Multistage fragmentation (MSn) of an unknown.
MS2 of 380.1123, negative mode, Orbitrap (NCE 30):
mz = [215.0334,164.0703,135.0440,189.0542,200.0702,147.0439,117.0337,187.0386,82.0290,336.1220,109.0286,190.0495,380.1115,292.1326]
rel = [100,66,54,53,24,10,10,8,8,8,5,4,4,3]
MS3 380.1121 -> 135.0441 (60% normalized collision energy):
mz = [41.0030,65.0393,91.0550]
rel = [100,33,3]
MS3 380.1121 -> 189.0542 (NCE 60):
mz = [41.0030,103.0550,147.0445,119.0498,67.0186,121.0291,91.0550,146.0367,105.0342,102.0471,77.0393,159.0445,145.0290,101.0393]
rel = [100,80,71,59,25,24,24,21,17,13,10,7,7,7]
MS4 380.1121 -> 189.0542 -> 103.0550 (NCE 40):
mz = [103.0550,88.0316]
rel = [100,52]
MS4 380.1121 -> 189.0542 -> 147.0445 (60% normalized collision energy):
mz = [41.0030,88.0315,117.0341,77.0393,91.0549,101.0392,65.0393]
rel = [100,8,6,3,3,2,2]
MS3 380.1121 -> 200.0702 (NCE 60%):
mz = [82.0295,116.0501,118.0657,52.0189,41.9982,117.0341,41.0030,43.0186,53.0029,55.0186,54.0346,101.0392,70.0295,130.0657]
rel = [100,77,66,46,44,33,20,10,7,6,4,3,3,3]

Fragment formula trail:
C21H18NO6- -(C10H9NO3)-> C11H9O3- -(C3H2O3)-> C8H7-
C21H18NO6- -(C10H9NO3)-> C11H9O3- -(C2H2O)-> C9H7O2-
C21H18NO6- -(C9H8O4)-> C12H10NO2-
How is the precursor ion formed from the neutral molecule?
[M-H]-
Composition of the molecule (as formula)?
C21H19NO6
Which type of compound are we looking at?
Organic acids and derivatives / Carboxylic acids and derivatives
SMILES:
Cc1c(CC(=O)NC(Cc2ccccc2)C(=O)O)c(=O)oc2cc(O)ccc12
Name:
EiM07-28439
